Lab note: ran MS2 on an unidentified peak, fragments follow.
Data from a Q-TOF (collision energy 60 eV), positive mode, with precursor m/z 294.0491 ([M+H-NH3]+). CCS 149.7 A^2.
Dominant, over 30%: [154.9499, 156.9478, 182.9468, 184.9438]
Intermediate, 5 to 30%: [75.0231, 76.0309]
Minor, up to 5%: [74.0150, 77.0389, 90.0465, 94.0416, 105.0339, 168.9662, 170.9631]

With [M+H-NH3]+ as the ion type, we get M = 294.0491 + 16.0193 = 310.0684.
The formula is C14H19BrN2O (+1.0 ppm, RDBE 6).
Fragment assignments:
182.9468 C7H4BrO+, loss of C7H13N
154.9499 C6H4Br+, loss of C8H13NO
76.0309 C6H4+, loss of C8H13BrNO
75.0231 C6H3+, loss of C8H14BrNO
Explained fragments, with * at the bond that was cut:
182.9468 *C(=O)c1ccccc1Br
154.9499 *c1ccccc1Br
76.0309 *c1ccccc1*
75.0231 *c1ccccc1*
With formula C14H19BrN2O, the structure that explains the spectrum is CC1CCCN(C(=O)c2ccccc2Br)C1CN.
Stereochemistry: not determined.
